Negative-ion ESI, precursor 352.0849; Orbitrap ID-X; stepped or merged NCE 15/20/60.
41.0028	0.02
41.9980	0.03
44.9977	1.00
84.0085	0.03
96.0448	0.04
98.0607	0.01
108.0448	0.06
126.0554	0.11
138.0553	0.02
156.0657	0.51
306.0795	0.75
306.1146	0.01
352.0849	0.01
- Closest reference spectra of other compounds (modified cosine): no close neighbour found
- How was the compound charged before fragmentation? [M+HCOO]-
- Monoisotopic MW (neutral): 307.0878
- Formula: C15H17NO4S
- Identify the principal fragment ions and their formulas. 306.0795 C15H16NO4S-, 156.0657 C7H10NO3-, 126.0554 C6H8NO2-, 108.0448 C6H6NO-, 96.0448 C5H6NO-, 41.9980 CNO-
- Neutral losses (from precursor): CH2O2 (formic acid from the adduct) to 306.0795
- Functional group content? amide; alcohol; furan; thiophene
- What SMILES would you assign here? C1OCCC1C(=O)NCC(O)c1ccc(-c2cccs2)o1
